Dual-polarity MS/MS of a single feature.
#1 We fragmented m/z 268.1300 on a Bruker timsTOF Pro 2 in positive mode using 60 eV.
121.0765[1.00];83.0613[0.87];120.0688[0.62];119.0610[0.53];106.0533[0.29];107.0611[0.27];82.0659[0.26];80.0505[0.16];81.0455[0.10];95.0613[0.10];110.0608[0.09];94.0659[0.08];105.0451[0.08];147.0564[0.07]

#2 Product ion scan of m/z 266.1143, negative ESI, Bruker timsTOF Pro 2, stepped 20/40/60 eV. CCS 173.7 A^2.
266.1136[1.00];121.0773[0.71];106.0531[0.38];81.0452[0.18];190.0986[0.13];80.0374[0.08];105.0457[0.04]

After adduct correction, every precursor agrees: 267.1227 from 268.1300 as [M+H]+, 267.1216 from 266.1143 as [M-H]-.
FORMULA	C12H17N3O4
FRAGMENTS	from the [M-H]- precursor, 190.0986 C10H12N3O-; 121.0773 C7H9N2-; 105.0457 C6H5N2-; 81.0452 C4H5N2-
SMILES	COCCN1C(=O)CC(C(=O)O)C1c1nccn1C
NAME	rac-(2R,3R)-1-(2-methoxyethyl)-2-(1-methyl-1H-imidazol-2-yl)-5-oxopyrrolidine-3-carboxylic acid
